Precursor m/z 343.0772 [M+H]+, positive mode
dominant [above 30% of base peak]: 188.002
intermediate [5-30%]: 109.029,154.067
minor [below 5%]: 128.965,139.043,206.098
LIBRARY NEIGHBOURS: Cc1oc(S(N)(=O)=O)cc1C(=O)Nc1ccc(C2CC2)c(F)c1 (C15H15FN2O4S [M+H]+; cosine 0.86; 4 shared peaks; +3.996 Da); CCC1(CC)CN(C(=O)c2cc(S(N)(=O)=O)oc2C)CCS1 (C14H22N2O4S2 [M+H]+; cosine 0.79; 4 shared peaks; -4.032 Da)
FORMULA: C14H15FN2O5S
SMILES: COc1ccc(N(C)C(=O)c2cc(S(N)(=O)=O)oc2C)cc1F
INSTRUMENT: Bruker timsTOF Pro 2
COLLISION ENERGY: 40 eV
